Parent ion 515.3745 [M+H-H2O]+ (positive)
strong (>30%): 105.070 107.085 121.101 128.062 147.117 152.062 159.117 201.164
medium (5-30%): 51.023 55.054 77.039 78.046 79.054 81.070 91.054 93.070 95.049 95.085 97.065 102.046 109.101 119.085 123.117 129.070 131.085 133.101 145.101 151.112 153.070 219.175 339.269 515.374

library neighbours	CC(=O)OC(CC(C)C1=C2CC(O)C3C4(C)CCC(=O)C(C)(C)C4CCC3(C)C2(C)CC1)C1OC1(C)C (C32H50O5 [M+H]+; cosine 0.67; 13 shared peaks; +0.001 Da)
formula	C32H52O6
fragments	201.164 C15H21+, 159.117 C12H15+, 147.117 C11H15+, 121.101 C9H13+, 119.085 C9H11+, 107.085 C8H11+, 105.070 C8H9+, 93.070 C7H9+
class	Prenol lipids / Triterpenoids
name	alisol A 24-acetate
smiles	CC(=O)OC(C(O)CC(C)C1=C2CC(O)C3C4(C)CCC(=O)C(C)(C)C4CCC3(C)C2(C)CC1)C(C)(C)O
reported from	Phellodendron amurense, Alisma plantago-aquatica
instrument	Orbitrap ID-X, MSn scans merged into one pseudo-MS2
collision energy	merged NCE 20/30/40/60
